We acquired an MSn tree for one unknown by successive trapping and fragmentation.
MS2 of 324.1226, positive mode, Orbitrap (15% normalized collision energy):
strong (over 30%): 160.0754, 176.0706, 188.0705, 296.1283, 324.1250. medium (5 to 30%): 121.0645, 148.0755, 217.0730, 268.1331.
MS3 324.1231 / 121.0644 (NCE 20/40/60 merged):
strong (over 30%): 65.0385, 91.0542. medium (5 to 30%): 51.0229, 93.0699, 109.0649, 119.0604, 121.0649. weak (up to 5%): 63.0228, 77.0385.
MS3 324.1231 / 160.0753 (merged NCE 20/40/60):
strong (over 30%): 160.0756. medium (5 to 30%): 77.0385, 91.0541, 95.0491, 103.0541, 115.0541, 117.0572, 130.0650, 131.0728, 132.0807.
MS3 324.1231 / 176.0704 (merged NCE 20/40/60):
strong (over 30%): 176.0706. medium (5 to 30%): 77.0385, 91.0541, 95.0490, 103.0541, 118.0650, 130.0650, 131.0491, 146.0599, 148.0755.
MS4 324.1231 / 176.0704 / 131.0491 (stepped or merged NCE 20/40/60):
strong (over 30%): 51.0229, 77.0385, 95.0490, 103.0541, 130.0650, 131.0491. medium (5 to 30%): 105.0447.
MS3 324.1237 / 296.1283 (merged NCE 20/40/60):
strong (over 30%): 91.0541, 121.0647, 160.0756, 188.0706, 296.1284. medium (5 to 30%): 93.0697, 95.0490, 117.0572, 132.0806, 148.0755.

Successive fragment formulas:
C19H18NO4+, minus C11H9NO3 gives C8H9O+
C19H18NO4+, minus C9H8O3 gives C10H10NO+
C19H18NO4+, minus C9H8O2 gives C10H10NO2+, minus CH3NO gives C9H7O+
C19H18NO4+, minus CO gives C18H18NO3+
- By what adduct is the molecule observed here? [M+H-H2O]+
- Formula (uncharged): C19H19NO5
- Which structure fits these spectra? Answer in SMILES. Cc1ccccc1OCC(=O)NCC(O)(c1ccoc1)c1ccco1
